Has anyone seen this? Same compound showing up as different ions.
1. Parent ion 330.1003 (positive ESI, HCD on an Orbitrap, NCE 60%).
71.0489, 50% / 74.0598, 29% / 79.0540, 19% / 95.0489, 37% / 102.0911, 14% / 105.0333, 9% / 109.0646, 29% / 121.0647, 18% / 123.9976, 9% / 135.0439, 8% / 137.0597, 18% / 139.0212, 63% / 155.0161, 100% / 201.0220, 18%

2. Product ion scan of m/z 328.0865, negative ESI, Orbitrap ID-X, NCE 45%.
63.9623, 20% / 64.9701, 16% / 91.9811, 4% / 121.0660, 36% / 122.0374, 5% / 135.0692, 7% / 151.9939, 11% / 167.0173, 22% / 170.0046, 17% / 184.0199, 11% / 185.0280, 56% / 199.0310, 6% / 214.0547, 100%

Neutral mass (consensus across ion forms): 329.0930 from 330.1003 as [M+H]+; 329.0938 from 328.0865 as [M-H]-
Question: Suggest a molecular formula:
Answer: C14H19NO6S
Question: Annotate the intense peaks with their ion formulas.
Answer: from the [M+H]+ precursor, 155.0161 C7H7O2S+, 139.0212 C7H7OS+, 109.0646 C7H9O+, 74.0598 C3H8NO+, 71.0489 C4H7O+
Question: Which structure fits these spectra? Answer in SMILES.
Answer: COc1ccc(S(=O)(=O)N(C)C2CCOC2)c(CC(=O)O)c1
